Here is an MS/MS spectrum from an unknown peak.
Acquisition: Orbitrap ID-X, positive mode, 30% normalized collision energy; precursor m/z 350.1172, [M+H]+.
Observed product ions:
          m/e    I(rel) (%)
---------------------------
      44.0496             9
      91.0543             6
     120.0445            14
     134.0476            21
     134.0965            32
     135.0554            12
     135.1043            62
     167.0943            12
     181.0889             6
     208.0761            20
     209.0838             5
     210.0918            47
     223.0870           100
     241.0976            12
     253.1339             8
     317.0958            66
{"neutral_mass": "349.1096", "precursor_ion": "C16H20N3O4S+", "fragments": "317.0958 C16H17N2O3S+; 135.1043 C9H13N+; 134.0965 C9H12N+", "diagnostic_ions": "91.0543 = benzyl/tropylium", "formula": "C16H19N3O4S", "rdbe": "9", "class": "Benzenoids > Benzene and substituted derivatives > Benzenesulfonamides", "groups": "amide; tertiary amine; benzene ring", "name": "Resminostat", "smiles": "CN(C)Cc1ccc(S(=O)(=O)n2ccc(C=CC(=O)NO)c2)cc1"}
